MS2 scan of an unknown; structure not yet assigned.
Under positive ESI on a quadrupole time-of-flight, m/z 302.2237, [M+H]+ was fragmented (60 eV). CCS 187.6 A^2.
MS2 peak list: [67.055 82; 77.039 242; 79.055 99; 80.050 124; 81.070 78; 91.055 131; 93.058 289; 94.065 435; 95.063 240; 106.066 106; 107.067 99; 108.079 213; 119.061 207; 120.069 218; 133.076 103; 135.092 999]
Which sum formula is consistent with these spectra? C18H27N3O
Which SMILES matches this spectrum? CC(C)=CC1C(C(=O)NC2CCCc3c2cnn3C)C1(C)C
